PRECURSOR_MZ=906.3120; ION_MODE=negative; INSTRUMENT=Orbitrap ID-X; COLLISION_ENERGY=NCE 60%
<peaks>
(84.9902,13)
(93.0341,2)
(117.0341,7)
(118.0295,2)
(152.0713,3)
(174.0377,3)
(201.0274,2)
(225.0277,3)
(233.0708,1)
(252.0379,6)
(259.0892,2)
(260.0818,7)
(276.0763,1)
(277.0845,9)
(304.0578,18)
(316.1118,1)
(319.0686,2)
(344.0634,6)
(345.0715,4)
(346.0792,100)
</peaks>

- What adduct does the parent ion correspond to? [M+HCOO]-
- Provide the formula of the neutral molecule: C43H46F3N7O7S
- Main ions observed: 84.9902 CF3O-
- Top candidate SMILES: Cc1ncsc1-c1ccc(CNC(=O)C2CC(O)CN2C(=O)C(NC(=O)COCCOc2ccc(-c3cc(Nc4ccc(OC(F)(F)F)cc4)ncn3)cc2)C(C)(C)C)cc1
